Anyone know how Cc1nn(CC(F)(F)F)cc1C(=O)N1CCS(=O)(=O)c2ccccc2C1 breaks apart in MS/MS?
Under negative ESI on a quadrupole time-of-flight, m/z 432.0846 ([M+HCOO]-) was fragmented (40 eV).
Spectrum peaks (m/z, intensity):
Peak m/z, intensity, annotation
296.102, 100, C14H13F3N3O-
163.047, 98, C6H6F3N2-
322.121, 44, 
219.073, 31, 
141.004, 28, 
333.039, 26, 
234.070, 22, 
158.060, 20, 
266.075, 17, 
302.110, 13, C16H14F2N3O-
223.067, 12, 
158.065, 11, 
